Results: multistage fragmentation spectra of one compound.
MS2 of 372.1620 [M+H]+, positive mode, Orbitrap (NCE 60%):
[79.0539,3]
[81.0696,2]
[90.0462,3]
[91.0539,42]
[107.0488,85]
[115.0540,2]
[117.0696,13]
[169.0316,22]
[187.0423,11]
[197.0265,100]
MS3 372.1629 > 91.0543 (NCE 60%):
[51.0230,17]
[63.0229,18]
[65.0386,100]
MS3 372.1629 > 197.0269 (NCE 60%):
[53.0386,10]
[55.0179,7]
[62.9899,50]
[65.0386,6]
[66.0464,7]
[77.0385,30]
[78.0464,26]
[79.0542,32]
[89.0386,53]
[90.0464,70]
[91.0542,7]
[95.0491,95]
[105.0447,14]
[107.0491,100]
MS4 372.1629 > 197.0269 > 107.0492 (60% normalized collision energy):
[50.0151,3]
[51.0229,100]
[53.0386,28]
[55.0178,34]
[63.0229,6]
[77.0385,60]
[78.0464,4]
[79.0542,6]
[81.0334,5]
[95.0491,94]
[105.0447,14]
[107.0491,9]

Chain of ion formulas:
C21H26NO3S+ -(C14H19NO3S)-> C7H7+
C21H26NO3S+ -(C12H17N)-> C9H9O3S+ -(C2H2O2S)-> C7H7O+
Question: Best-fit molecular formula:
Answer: C21H25NO3S
Question: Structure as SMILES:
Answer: Cc1ccc(S(C)(=O)=O)cc1C(=O)N1CCCCC1Cc1ccccc1
